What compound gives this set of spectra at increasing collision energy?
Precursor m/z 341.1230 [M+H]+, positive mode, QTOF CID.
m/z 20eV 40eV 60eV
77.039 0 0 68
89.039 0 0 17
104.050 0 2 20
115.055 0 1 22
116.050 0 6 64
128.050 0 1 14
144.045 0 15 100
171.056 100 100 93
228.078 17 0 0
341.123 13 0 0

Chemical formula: C15H15F3N4O2. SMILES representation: CN(CC(F)(F)F)C(=O)CNC(=O)c1c[nH]nc1-c1ccccc1.
